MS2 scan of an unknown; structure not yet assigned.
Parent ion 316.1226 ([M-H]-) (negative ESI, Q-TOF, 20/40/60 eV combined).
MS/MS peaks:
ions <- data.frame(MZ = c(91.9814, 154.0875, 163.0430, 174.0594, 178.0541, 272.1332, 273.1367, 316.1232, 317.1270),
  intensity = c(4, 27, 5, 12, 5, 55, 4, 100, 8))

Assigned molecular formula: C14H23NO5S. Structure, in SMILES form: O=C(O)C12CCCC1CN(S(=O)(=O)CC1CCOCC1)C2.
